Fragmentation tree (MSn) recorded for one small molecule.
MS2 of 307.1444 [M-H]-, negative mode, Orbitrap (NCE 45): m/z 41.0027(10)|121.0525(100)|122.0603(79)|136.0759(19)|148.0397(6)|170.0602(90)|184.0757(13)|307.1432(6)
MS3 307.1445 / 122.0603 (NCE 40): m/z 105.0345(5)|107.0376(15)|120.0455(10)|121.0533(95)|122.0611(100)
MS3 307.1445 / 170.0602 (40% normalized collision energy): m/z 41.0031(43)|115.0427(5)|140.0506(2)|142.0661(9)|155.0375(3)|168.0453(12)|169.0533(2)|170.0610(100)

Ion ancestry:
C19H19N2O2-, minus C12H11NO gives C7H8NO-
C19H19N2O2-, minus C8H11NO gives C11H8NO-
Molecular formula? C19H20N2O2. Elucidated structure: COc1ccc(C)cc1NC(=O)CCc1cccc2[nH]ccc12. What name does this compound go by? 3-(1H-INDOL-4-YL)-N-(2-METHOXY-5-METHYLPHENYL)PROPANAMIDE.
